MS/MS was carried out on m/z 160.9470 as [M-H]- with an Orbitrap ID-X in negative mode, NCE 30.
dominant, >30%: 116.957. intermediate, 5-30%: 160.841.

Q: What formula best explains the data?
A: C5H3ClO2S
